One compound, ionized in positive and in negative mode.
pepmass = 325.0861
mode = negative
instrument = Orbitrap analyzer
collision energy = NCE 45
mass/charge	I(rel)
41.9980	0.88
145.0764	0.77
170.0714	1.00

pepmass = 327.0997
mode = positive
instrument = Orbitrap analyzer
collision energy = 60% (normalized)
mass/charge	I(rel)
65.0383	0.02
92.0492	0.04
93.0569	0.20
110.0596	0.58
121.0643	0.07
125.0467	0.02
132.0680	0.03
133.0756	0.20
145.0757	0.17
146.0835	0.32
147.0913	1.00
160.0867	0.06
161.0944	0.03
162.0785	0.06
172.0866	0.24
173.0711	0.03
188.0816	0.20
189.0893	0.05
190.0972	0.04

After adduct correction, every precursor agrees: 326.0934 from 325.0861 as [M-H]-; 326.0924 from 327.0997 as [M+H]+.
Which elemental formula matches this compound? C17H15ClN4O. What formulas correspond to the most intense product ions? from the [M-H]- precursor, 145.0764 C9H9N2-; 41.9980 CNO-. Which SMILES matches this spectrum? Cc1ccn2c(C(=O)NN=Cc3ccc(Cl)cc3)c(C)nc2c1.
